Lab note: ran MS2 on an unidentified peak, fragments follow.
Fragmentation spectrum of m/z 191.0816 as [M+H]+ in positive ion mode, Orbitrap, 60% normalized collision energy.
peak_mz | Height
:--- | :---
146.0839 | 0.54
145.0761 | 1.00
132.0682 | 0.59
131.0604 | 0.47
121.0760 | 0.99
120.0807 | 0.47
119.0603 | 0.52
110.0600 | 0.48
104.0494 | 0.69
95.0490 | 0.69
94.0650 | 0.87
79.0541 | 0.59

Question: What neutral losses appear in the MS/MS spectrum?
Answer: CH2O2 (formic acid (or H2O + CO)) to 145.0761
Question: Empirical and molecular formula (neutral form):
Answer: C10H10N2O2
Question: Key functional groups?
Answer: carboxylic acid; pyridine; pyrazole
Question: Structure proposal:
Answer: Cc1nn2c(C)cccc2c1C(=O)O
